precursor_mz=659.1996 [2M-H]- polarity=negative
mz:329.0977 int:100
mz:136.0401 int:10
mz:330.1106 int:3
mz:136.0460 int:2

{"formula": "C17H18N2O3S", "fragments": "136.0401 C7H6NO2-", "smiles": "CN1C(=O)CCC(NC(=O)c2cccc(O)c2)C1c1cccs1", "instrument": "Bruker timsTOF Pro 2", "collision_energy": "40 eV", "ccs": "244.7"}
